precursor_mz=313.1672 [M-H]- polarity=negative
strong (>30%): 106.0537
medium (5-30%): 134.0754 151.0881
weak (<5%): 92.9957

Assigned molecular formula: C17H22N4O2. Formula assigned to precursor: C17H21N4O2-. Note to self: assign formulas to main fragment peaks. 151.0881 C8H11N2O-, 106.0537 C6H6N2-. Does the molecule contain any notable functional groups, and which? amide, pyridine, pyrazole. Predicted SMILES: Cc1cc(C)c(CNC(=O)C2CCCOC2c2cn[nH]c2)cn1. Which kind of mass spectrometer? Bruker timsTOF Pro 2. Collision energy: 60 eV. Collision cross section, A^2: 178.4.
